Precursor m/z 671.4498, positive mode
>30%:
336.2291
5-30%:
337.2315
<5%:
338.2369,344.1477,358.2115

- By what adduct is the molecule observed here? [2M+H]+
- Formula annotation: C18H29N3O3
- Product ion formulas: 336.2291 C18H30N3O3+
- Which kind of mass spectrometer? Bruker timsTOF Pro 2
- Which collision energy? 20 eV
- CCS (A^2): 261.2
